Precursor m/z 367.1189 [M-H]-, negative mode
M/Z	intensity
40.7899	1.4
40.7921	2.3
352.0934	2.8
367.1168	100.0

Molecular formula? C21H20O6
What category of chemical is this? Phenylpropanoids and polyketides > Flavonoids > Flavones
Groups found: phenol; methoxy; benzene ring; prenyl
Structure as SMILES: c12oc(-c3ccc(OC)cc3)c(O)c(=O)c1c(O)cc(O)c2CC=C(C)C
Compound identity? Icaritin
Which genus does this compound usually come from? Epimedium
MS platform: Orbitrap ID-X
Which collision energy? NCE 20%
